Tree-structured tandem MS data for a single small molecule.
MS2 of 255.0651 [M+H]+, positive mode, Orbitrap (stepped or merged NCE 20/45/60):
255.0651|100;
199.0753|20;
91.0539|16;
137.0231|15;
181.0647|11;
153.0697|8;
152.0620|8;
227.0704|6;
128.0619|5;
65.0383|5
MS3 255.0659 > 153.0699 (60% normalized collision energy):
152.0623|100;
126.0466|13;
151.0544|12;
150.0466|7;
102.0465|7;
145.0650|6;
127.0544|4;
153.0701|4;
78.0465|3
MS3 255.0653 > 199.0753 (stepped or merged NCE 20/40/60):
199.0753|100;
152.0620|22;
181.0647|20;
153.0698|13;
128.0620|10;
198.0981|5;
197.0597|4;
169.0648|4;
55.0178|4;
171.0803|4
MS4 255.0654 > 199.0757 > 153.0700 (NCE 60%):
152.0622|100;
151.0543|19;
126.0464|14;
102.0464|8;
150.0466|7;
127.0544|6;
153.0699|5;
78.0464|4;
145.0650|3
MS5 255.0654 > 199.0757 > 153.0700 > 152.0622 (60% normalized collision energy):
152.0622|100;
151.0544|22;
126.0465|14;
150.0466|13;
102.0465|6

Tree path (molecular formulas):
C15H11O4+ -(C2O2)-> C13H11O2+ -(CH2O2)-> C12H9+ -(H)-> C12H8+
- Anyone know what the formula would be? C15H10O4
- Class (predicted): Isoflavonoids / Isoflav-2-enes
- Tentative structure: O=c1c(-c2ccc(O)cc2)coc2cc(O)ccc12
- Name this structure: daidzein
- Common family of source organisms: Fabaceae
